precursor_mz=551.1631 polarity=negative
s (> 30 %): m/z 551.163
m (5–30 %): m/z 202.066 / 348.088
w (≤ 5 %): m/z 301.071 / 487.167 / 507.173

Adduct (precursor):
[M-H]-
Molecular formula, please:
C30H22F2N6O3
Best-matching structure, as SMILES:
Cc1ccc(C(=O)Nc2ccc(Oc3cc4cnn(C)c4cc3-c3cn[nH]c3)c(F)c2)c(=O)n1-c1ccc(F)cc1
Any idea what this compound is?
Merestinib
Instrument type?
Orbitrap ID-X
CE:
20% (normalized)
